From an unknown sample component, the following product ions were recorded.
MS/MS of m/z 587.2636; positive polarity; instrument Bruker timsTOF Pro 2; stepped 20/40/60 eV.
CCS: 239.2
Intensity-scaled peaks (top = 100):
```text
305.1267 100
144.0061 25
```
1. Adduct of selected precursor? [2M+Na]+
2. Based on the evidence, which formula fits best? C17H18N2O2
3. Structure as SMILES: O=C(c1cccnc1O)N1CCCC1Cc1ccccc1
4. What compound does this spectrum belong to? 3-(2-benzylpyrrolidine-1-carbonyl)pyridin-2-ol
